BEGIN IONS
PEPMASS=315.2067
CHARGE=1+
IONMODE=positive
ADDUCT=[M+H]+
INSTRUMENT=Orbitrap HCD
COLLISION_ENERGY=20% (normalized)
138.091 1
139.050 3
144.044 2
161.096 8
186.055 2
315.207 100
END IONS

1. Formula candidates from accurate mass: C19H26N2O2 (0.0 ppm), C11H28ClFN6O (-0.9 ppm), C9H24F2N8O2 (+1.3 ppm), C12H26N8S (-2.2 ppm), C12H23FN8O (+4.9 ppm); 11 CHNOPSFCl formulas within 5 ppm
2. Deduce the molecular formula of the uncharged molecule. C19H26N2O2
3. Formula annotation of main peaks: 161.096 C11H13O+; 139.050 C6H7N2O2+
4. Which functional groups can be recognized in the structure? amide, ketone, benzene ring
5. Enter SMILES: CC1(C)CC(=O)C=C(NNC(=O)c2ccc(C(C)(C)C)cc2)C1
